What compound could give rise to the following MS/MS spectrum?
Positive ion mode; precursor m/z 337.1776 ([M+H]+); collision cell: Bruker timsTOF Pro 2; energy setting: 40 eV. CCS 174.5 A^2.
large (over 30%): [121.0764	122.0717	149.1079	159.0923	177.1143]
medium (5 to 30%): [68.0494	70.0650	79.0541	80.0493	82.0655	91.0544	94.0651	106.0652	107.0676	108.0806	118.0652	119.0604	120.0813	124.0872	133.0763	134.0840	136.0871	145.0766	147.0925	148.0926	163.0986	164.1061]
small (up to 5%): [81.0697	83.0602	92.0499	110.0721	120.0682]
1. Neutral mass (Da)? 336.1699
2. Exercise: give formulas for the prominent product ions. 177.1143 C9H13N4+, 163.0986 C8H11N4+, 134.0840 C8H10N2+, 133.0763 C8H9N2+, 124.0872 C6H10N3+, 122.0717 C6H8N3+, 121.0764 C7H9N2+, 68.0494 C4H6N+
3. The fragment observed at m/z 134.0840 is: C8H10N2+
4. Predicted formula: C18H20N6O
5. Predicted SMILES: Cc1cccc(-c2noc(CN3CCn4c(nnc4C4CC4)C3)n2)c1
